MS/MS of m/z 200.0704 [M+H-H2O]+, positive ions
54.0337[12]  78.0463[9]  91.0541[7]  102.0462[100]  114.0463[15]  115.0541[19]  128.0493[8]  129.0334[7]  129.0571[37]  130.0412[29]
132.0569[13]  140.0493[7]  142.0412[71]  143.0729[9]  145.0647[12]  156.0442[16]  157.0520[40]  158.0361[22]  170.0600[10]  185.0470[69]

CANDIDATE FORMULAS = C10H13F2NS (+0.1 ppm), C12H11NO3 (-0.9 ppm), C7H12ClN5O (+3.0 ppm), C6H12N5O2P (+3.8 ppm)
FORMULA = C12H11NO3
FRAGMENTS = 185.0470 C11H7NO2+, 157.0520 C10H7NO+, 156.0442 C10H6NO+, 142.0412 C10H6O+, 129.0571 C9H7N+
SMILES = COc1ccccc1-c1c[nH]cc1C(=O)O
INSTRUMENT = Orbitrap ID-X
COLLISION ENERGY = NCE 60
